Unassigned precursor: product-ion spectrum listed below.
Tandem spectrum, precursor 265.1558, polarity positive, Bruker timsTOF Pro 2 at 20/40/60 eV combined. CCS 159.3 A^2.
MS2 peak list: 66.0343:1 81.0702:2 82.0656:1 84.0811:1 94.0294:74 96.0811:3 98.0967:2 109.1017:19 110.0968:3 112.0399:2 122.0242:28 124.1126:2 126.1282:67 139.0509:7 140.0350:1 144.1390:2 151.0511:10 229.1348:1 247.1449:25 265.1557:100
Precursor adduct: [M+H]+. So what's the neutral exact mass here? 264.1474. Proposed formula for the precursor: C14H21N2O3+. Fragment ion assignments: 247.1449 C14H19N2O2+; 151.0511 C7H7N2O2+; 139.0509 C6H7N2O2+; 126.1282 C8H16N+; 122.0242 C6H4NO2+; 109.1017 C8H13+; 94.0294 C5H4NO+. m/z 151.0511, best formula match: C7H7N2O2+. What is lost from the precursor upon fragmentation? H2O (water) to 247.1449. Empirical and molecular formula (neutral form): C14H20N2O3. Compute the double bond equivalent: 6. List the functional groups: amide; alcohol; pyridine; piperidine. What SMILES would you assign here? C1(CC)(CO)CCCN(C(=O)c2cccc(=O)[nH]2)C1.
